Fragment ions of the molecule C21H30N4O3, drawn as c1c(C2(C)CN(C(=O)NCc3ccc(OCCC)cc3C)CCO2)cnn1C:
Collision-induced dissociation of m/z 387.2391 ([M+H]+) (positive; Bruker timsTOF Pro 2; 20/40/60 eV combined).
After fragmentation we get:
121.0653   100 <C8H9O+>
163.1124   67 <C11H15O+>
109.0400   22 <C5H5N2O+>
237.1350   10 <C11H17N4O2+>
111.0558   10 <C5H7N2O+>
109.0764   8 <C6H9N2+>
208.1088   7 <C10H14N3O2+>
83.0608   7 <C4H7N2+>
387.2394   6 <C21H31N4O3+>
182.1292   4 <C9H16N3O+>
77.0392   4 <C6H5+>
91.0547   3 <C7H7+>
155.0819   3 <C7H11N2O2+>
CCS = 187.7
